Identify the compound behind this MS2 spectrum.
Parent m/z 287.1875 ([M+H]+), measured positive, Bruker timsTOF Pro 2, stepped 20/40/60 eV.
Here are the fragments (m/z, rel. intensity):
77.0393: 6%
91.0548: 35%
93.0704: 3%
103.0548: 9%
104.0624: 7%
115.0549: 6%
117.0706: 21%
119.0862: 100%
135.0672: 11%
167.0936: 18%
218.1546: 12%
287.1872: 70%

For [M+H]+ the neutral molecule weighs 287.1875 - 1.0073 = 286.1802.
At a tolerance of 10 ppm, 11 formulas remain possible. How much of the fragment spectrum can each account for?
C13H23FN4O2 -1.0 ppm, 79%
C16H22N4O +3.0 ppm, 95%
C9H19FN10 +8.4 ppm, 85%
Anyone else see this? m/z 167.0936 fits C7H11N4O+ from C16H22N4O but nothing from C9H19FN10.
Selected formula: C16H22N4O (error +3.0 ppm, RDBE 8).
Fragment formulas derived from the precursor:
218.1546 C14H20NO+, loss of C2H3N3
167.0936 C7H11N4O+, loss of C9H12
135.0672 C6H7N4+, loss of C10H16O
119.0862 C9H11+, loss of C7H12N4O
117.0706 C9H9+, loss of C7H14N4O
103.0548 C8H7+, loss of C8H16N4O
91.0548 C7H7+, loss of C9H16N4O; benzyl/tropylium
Explained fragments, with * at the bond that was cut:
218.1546 *C1CC(OC)CN1Cc1ccccc1CC
167.0936 *N1CC(OC)CC1c1ncn[nH]1
135.0672 *C1CC(c2ncn[nH]2)N(*)C1
119.0862 *Cc1ccccc1CC
Correct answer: CCc1ccccc1CN1CC(OC)CC1c1ncn[nH]1 with formula C16H22N4O
Heads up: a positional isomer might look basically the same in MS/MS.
